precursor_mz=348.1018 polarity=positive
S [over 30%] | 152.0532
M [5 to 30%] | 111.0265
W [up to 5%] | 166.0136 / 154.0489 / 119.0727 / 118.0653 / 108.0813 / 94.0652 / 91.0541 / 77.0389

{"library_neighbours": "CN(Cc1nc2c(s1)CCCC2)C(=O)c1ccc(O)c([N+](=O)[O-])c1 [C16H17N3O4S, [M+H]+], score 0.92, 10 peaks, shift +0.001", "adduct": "[M+H]+", "candidate_formulas": "C16H17N3O4S (+1.6 ppm), C13H21ClF3NO2S (+3.3 ppm), C13H15F2N3O6 (+4.7 ppm), C13H21N3O4S2 (-8.1 ppm), C13H18ClF4NO3 (+9.8 ppm); 85 CHNOPSFCl formulas within 10 ppm", "formula": "C16H17N3O4S", "smiles": "CN(Cc1nc2c(s1)CCCC2)C(=O)c1cccc([N+](=O)[O-])c1O", "instrument": "Bruker timsTOF Pro 2", "collision_energy": "40 eV", "ccs": "179.8"}
